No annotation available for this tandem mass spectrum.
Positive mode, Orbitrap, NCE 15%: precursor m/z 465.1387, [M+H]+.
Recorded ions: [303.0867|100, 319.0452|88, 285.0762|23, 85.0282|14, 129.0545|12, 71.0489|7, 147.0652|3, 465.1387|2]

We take [M+H]+, so the intact neutral weighs 465.1387 - 1.0073 = 464.1314 Da.
How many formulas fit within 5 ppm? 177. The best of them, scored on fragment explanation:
C22H23F2N2O5P +0.3 ppm, 100%
C14H28N2O13S +0.5 ppm, 100%
C16H17FN10O6 -0.5 ppm, 100%
C22H24O11 -0.9 ppm, 100%
C18H20F4N4O6 -1.0 ppm, 100%
Coverage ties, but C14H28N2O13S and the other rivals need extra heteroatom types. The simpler C22H24O11 is right (-0.9 ppm; RDBE 11).
Key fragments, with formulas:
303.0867 C16H15O6+, loss of an anhydrohexose (C6H10O5)
285.0762 C16H13O5+, loss of a hexose (C6H12O6)
129.0545 C6H9O3+, loss of C16H16O8
85.0282 C4H5O2+, loss of C18H20O9
71.0489 C4H7O+, loss of C18H18O10
What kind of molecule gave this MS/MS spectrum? Organooxygen compounds / Carbohydrates and carbohydrate conjugates
What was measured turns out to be COc1cc(O)c2c(=O)cc(C3(O)C=CC(OC4OC(CO)C(O)C(O)C4O)C=C3)oc2c1, i.e. C22H24O11.
Stereo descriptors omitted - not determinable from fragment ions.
